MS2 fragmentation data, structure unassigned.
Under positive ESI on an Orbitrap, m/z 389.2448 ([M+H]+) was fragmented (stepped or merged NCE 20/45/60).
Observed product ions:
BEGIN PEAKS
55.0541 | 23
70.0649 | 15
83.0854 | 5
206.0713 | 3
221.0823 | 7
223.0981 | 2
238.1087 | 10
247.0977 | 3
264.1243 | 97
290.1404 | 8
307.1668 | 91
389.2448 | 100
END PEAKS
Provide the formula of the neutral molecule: C23H28N6. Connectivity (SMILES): c1cc2c(N3CCNCC3)nc(-c3ccnc(NC4CCCCC4)c3)cc2cn1.
